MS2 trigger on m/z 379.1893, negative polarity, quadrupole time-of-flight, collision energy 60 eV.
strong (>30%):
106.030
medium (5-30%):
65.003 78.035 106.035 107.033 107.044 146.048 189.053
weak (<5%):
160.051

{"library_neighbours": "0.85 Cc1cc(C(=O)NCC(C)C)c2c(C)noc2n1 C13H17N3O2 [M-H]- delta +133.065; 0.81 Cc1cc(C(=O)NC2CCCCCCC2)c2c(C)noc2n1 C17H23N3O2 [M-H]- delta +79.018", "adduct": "[M-H]-", "formula": "C20H24N6O2", "precursor_ion": "C20H23N6O2-", "smiles": "c1c(C)nc2onc(C)c2c1C(=O)NCc1ccc(N2CCN(C)CC2)nc1"}
